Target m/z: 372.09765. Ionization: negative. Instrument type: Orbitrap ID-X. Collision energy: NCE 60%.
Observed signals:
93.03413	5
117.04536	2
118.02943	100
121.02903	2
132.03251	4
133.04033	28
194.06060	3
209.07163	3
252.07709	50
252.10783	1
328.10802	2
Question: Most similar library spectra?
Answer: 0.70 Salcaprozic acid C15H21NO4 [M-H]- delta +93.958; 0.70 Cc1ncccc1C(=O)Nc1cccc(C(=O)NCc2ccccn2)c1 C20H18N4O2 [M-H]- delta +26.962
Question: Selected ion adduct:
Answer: [M-H]-
Question: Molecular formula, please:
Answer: C21H15N3O4
Question: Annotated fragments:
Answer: 252.07709 C14H10N3O2-, 93.03413 C6H5O-
Question: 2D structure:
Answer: O=C(O)c1ccc(-n2nc(-c3ccccc3O)nc2-c2ccccc2O)cc1
Question: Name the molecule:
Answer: Deferasirox
